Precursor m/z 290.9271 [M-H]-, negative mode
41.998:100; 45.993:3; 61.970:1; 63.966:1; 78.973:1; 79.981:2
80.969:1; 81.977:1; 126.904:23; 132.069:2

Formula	C7H5IN2O3
Precursor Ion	C7H4IN2O3-
Fragments	126.904 I-; 41.998 CNO-
Diagnostic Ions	126.904 = iodide, 41.998 = cyanate
Class	Benzoic acids and derivatives
Smiles	NC(=O)c1ccc(I)c([N+](=O)[O-])c1
Name	4-Iodo-3-nitrobenzamide
Instrument	Orbitrap ID-X
Collision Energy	NCE 60%
